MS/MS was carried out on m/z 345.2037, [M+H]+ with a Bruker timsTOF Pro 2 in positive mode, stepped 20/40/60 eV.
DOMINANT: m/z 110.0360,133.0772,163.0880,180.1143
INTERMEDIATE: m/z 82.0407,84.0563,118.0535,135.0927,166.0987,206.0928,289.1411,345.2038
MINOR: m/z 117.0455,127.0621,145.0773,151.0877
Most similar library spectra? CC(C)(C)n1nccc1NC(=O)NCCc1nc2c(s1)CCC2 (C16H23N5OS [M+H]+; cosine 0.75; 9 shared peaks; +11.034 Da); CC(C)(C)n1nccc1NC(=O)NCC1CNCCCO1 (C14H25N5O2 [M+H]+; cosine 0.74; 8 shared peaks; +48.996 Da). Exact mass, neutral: 344.1961. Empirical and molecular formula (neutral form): C17H24N6O2. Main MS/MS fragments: 289.1411 C13H17N6O2+; 180.1143 C9H14N3O+; 166.0987 C8H12N3O+; 163.0880 C9H11N2O+; 133.0772 C8H9N2+; 118.0535 C7H6N2+; 110.0360 C4H4N3O+; 84.0563 C3H6N3+. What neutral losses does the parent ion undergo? C4H8 (butene) to 289.1411. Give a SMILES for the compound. C1CC(NC(=O)Nc2ccnn2C(C)(C)C)(c2ncccn2)CCO1. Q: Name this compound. 3-(1-tert-butyl-1H-pyrazol-5-yl)-1-[4-(pyrimidin-2-yl)oxan-4-yl]urea.
